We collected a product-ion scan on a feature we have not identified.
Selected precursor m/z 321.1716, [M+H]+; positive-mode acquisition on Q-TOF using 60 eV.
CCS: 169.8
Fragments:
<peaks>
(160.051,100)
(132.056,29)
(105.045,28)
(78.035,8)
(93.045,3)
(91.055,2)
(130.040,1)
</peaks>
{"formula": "C19H20N4O", "groups": "amide, benzene ring, pyrazole, pyrimidine", "smiles": "Cc1ccn2ncc(C(=O)N(C)CC3CCc4ccccc43)c2n1"}
